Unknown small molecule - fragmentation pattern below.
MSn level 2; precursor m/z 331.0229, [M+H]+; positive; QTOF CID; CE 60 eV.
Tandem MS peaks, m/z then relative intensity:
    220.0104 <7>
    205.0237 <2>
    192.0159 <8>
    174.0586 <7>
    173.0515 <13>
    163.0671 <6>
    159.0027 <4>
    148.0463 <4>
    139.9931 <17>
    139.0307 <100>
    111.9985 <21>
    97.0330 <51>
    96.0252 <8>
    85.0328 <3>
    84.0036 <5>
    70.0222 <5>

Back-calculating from [M+H]+, 331.0229 - 1.0073 yields a neutral mass of 330.0156 Da.
Of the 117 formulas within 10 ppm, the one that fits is C12H11FN2O4S2 (+3.6 ppm, RDBE 8).
Breaking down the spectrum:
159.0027 C5H4FN2OS+, loss of C7H8O3S
139.9931 C6H4O2S+, loss of C6H8FN2O2S
96.0252 C5H3FN+, loss of C7H9NO4S2
These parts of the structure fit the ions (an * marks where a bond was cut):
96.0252 *c1ccncc1F
Record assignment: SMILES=COC(=O)c1scc(C)c1S(=O)(=O)Nc1ccncc1F; formula=C12H11FN2O4S2
